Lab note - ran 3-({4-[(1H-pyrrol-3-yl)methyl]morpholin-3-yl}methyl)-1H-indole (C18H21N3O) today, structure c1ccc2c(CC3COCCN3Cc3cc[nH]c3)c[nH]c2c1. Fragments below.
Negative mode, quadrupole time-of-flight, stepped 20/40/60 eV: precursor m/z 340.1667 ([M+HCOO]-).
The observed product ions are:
mid [5–30 %]: 142.065 [C10H8N-]
high [> 30 %]: 215.120 [C13H15N2O-], 294.161 [C18H20N3O-]
